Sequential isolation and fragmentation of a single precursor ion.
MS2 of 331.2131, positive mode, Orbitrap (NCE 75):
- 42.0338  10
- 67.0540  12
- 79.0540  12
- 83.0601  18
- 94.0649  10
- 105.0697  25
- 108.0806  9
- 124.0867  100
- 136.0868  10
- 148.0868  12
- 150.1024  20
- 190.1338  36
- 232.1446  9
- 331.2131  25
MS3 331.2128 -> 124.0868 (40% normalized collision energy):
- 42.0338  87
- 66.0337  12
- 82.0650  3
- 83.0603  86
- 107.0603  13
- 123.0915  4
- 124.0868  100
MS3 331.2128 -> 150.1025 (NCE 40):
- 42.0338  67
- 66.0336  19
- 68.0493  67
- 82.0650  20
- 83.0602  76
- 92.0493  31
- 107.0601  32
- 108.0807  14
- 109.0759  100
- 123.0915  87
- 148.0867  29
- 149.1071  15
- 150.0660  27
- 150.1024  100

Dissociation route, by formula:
C18H27N4O2+ -(C12H17NO2)-> C6H10N3+
C18H27N4O2+ -(C10H15NO2)-> C8H12N3+
Q: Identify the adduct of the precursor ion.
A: [M+H]+
Q: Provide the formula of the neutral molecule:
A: C18H26N4O2
Q: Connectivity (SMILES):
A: Cc1cc(N2C3CCC2CC2(C3)CN(C)C(=O)C(C)O2)nc(C)n1
